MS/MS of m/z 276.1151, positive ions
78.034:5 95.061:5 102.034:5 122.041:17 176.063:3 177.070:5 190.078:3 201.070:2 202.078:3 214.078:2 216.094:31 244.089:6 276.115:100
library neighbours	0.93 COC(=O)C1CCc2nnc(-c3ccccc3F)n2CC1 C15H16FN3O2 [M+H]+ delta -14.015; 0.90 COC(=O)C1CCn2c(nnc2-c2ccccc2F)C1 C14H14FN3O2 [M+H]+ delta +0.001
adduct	[M+H]+
formula	C14H14FN3O2
fragments	244.089 C13H11FN3O+; 216.094 C12H11FN3+; 202.078 C11H9FN3+
rdbe	9
name	methyl 3-(2-fluorophenyl)-5H,6H,7H,8H-[1,2,4]triazolo[4,3-a]pyridine-6-carboxylate
smiles	COC(=O)C1CCc2nnc(-c3ccccc3F)n2C1
instrument	Bruker timsTOF Pro 2
collision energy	stepped 20/40/60 eV
ccs	157.5
